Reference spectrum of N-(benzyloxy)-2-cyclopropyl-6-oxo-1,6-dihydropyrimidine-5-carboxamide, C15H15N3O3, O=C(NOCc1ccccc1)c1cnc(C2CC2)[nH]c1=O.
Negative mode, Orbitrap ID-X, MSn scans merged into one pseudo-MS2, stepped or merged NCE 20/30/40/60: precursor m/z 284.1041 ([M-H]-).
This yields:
data <- data.frame(mz = c(135.0563, 193.0489, 66.0348, 176.0463, 106.0537, 134.0487, 284.1037, 78.0223, 162.0436, 163.0513, 41.9984, 65.9985),
  intensity = c(1.00, 0.55, 0.49, 0.29, 0.23, 0.16, 0.09, 0.08, 0.07, 0.07, 0.04, 0.03))
